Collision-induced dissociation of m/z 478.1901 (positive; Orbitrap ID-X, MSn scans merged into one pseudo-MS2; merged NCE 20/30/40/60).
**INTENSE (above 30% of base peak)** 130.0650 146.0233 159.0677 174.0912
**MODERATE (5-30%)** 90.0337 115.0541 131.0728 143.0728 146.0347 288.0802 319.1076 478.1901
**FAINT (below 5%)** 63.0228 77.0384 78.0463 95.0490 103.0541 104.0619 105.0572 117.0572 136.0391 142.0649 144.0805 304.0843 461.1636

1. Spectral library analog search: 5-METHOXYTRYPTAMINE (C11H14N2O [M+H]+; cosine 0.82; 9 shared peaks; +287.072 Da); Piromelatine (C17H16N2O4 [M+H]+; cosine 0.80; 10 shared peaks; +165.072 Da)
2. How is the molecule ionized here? [M+H]+
3. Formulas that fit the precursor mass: C24H29ClFN3O4 (-0.5 ppm), C20H33ClF4NO3P (+1.2 ppm), C25H27N5O3S (-1.3 ppm); 118 CHNOPSFCl formulas within 5 ppm
4. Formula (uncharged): C25H27N5O3S
5. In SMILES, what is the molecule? COc1ccc2[nH]cc(CCNC(=O)c3cccc(NC(=O)c4nnc(CC(C)C)s4)c3)c2c1
6. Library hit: N-(3-{[2-(5-METHOXY-1H-INDOL-3-YL)ETHYL]CARBAMOYL}PHENYL)-5-(2-METHYLPROPYL)-1,3,4-THIADIAZOLE-2-CARBOXAMIDE
